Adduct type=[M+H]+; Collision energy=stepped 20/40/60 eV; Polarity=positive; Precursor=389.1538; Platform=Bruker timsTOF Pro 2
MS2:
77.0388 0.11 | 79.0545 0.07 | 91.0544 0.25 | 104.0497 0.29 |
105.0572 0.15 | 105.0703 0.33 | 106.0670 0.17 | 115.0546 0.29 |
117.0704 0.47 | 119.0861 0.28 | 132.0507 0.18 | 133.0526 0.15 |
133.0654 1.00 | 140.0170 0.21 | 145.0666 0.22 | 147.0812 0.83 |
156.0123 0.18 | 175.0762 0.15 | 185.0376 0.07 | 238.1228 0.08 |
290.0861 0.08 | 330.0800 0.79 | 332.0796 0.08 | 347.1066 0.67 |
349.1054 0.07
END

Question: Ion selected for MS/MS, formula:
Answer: C20H25N2O4S+
Question: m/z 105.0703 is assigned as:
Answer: C8H9+
Question: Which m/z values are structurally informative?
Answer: 91.0544 = benzyl/tropylium
Question: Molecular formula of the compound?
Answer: C20H24N2O4S
Question: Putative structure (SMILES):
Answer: CC(C)NS(=O)(=O)c1ccc(NC(=O)COc2ccc3c(c2)CCC3)cc1
